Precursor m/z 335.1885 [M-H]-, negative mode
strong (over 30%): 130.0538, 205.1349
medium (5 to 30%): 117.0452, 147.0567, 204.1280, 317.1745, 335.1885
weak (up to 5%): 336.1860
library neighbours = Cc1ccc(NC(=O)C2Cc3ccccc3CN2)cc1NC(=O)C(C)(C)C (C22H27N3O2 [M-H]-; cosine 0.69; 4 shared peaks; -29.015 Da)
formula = C20H24N4O
neutral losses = H2O (water) to 317.1745
rdbe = 11
groups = amide, aniline nitrogen, benzene ring, pyrazole
smiles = Cc1ccc(NCc2cccc3cn[nH]c23)cc1NC(=O)C(C)(C)C
name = N-(5-{[(1H-indazol-7-yl)methyl]amino}-2-methylphenyl)-2,2-dimethylpropanamide
instrument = Bruker timsTOF Pro 2
collision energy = 40 eV
ccs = 197.4
